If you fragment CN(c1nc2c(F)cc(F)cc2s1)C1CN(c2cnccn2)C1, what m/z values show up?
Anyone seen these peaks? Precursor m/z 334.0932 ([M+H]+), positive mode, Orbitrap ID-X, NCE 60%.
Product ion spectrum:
239.0454 24 C11H9F2N2S+
225.0297 40 C10H7F2N2S+
201.0296 43 C8H7F2N2S+
198.0185 36 C9H6F2NS+
135.0552 54
134.0712 999 C7H8N3+
133.0634 77 C7H7N3+
120.0555 52 C6H6N3+
117.0446 26 C7H5N2+
111.0551 23
108.0555 27 C5H6N3+
107.0602 406 C6H7N2+
97.0394 47
93.0446 26 C5H5N2+
81.0445 69 C4H5N2+
80.0492 72
